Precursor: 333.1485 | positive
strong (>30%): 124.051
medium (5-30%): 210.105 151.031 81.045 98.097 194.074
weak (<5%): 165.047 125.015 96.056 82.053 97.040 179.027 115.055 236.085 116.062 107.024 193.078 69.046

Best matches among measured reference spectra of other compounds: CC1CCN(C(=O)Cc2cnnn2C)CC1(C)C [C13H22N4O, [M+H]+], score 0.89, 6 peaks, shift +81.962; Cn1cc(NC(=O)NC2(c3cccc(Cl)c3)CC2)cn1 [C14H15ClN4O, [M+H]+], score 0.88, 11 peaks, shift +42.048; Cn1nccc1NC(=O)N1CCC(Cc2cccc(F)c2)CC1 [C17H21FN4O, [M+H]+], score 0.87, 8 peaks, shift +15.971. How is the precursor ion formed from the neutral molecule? [M+H]+. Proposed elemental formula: C17H21ClN4O. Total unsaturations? 9. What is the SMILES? Cn1cc(NC(=O)N2CCC(C)(c3ccc(Cl)cc3)CC2)cn1. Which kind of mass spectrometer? Bruker timsTOF Pro 2. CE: 40 eV. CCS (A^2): 182.0.
